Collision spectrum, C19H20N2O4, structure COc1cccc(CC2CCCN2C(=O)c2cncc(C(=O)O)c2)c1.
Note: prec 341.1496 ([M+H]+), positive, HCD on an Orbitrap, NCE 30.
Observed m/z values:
s, >30%: 150.0185 [C7H4NO3+], 175.1117 [C12H15O+]. m, 5-30%: 121.0647 [C8H9O+], 147.0804 [C10H11O+], 152.0342 [C7H6NO3+], 173.0961 [C12H13O+], 190.1226 [C12H16NO+], 219.0765 [C11H11N2O3+], 341.1491 [C19H21N2O4+].
